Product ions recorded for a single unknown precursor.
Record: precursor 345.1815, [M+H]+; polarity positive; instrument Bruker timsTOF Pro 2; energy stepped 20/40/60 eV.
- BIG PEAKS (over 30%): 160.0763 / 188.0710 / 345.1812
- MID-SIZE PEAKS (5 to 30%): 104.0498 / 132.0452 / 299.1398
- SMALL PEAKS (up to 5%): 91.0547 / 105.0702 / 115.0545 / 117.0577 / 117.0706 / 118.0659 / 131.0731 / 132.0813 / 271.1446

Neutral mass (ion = [M+H]+): 345.1815 - 1.0073 = 344.1742 Da.
Only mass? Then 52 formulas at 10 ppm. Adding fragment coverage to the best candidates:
C10H26FN6O4P +1.5 ppm, 92%
C19H24N2O4 +1.8 ppm, 100%
C9H22F2N8O4 +3.0 ppm, 86%
Formula C19H24N2O4 matches the most product ion signal (+1.8 ppm, 9 rings plus double bonds).
Candidate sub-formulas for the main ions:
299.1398 C17H19N2O3+, loss of ethanol (C2H6O)
188.0710 C11H10NO2+, loss of C8H15NO2
160.0763 C10H10NO+, loss of C9H15NO3
132.0813 C9H10N+, loss of C10H15NO4
132.0452 C8H6NO+, loss of C11H19NO3
117.0577 C8H7N+, loss of C11H18NO4
115.0545 C9H7+, loss of C10H18N2O4
104.0498 C7H6N+, loss of C12H19NO4
These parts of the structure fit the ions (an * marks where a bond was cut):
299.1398 *C(=O)C1CCCN(C(=O)c2cccc(N3CCCC3=O)c2)C1
188.0710 *C(=O)c1cccc(N2CCCC2=O)c1
160.0763 *c1cccc(N2CCCC2=O)c1
Correct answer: CCOC(=O)C1CCCN(C(=O)c2cccc(N3CCCC3=O)c2)C1 with formula C19H24N2O4
